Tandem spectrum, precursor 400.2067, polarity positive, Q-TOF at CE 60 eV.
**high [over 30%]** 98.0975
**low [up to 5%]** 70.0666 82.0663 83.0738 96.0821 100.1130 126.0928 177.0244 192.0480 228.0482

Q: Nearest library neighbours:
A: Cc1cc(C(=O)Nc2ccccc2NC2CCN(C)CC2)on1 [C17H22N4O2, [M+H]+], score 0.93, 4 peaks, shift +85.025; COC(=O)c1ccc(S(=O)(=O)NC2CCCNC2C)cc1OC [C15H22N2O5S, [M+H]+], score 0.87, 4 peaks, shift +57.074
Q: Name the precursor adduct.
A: [M+H]+
Q: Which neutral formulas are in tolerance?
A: C22H29N3O2S (+3.4 ppm), C11H26F5N7O3 (-5.8 ppm), C16H32Cl2FN5O (+6.6 ppm); 76 CHNOPSFCl formulas within 10 ppm
Q: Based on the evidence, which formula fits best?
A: C22H29N3O2S
Q: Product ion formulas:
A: 98.0975 C6H12N+, 70.0666 C4H8N+
Q: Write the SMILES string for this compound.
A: CCN(CC(=O)N1CCC(c2nc(-c3ccccc3OC)cs2)CC1)C1CC1
Q: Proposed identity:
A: 2-[cyclopropyl(ethyl)amino]-1-{4-[4-(2-methoxyphenyl)-1,3-thiazol-2-yl]piperidin-1-yl}ethan-1-one
